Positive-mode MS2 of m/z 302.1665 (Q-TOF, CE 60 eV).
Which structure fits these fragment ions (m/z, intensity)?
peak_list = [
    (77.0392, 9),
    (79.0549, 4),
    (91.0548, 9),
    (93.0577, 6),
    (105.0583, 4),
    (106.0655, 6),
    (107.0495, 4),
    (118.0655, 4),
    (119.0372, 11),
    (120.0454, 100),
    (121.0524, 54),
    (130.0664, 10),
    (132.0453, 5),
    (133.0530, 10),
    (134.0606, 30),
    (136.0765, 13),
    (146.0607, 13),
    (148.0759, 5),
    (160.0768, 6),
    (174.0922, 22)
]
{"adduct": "[M+H]+", "neutral_mass": "301.1590", "precursor_ion": "C17H21FN3O+", "fragments": "134.0606 C8H8NO+, 121.0524 C7H7NO+, 120.0454 C7H6NO+", "formula": "C17H20FN3O", "rdbe": "9", "groups": "methoxy, aniline nitrogen, benzene ring, pyridine, piperidine, aryl fluoride", "smiles": "c1(NC2CCN(c3ccccc3OC)CC2)ncccc1F"}
